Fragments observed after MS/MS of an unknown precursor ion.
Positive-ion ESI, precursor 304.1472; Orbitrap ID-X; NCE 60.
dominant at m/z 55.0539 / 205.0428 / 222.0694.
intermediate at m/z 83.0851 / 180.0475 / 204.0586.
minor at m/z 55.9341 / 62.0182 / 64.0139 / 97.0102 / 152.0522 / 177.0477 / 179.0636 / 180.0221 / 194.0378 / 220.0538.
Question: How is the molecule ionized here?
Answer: [M+H]+
Question: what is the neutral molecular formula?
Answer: C16H21N3OS
Question: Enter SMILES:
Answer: O=c1[nH]c(NC2CCCCC2)nc2sc3c(c12)CCCC3
